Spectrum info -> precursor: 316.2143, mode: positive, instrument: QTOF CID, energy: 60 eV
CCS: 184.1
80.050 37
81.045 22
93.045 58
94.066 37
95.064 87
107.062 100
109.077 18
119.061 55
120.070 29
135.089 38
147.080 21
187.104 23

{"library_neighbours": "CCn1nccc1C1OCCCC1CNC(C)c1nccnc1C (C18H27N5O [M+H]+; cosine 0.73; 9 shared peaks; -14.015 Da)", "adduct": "[M+H]+", "formula": "C17H25N5O", "fragments": "119.061 C7H7N2+, 107.062 C6H7N2+, 93.045 C5H5N2+", "smiles": "COCc1nc(C)cc(N2CC(c3cnn(C)c3)C(C)(C)C2)n1"}
